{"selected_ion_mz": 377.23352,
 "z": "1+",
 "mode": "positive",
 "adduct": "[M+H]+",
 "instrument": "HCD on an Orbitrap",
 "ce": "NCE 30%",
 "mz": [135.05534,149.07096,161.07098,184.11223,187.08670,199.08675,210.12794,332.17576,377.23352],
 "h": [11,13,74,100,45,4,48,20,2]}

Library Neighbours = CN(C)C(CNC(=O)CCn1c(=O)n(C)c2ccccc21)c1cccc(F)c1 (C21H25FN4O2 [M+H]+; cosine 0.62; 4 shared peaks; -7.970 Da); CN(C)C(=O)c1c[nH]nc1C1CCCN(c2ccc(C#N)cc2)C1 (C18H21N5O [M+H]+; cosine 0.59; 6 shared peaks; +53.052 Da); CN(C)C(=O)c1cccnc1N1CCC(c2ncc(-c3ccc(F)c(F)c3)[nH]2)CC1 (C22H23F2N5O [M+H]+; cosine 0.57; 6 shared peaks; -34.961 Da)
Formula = C23H28N4O
Precursor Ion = C23H29N4O+
Smiles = CCc1cccc2c(C3CCN(c4ncccc4C(=O)N(C)C)CC3)c[nH]c12
